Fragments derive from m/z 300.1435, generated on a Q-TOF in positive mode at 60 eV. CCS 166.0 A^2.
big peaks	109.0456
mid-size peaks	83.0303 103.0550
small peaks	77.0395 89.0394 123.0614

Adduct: [M+H]+
Candidate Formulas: C8H22FN7S2 (0.0 ppm), C9H22ClN5O4 (+0.6 ppm), C15H22FNO2S (+2.3 ppm), C10H18ClN9 (-3.8 ppm), C12H20F3NO4 (+6.0 ppm); 24 CHNOPSFCl formulas within 10 ppm
Formula: C15H22FNO2S
Smiles: CC(C)(CNC1CCCS(=O)(=O)C1)c1ccccc1F
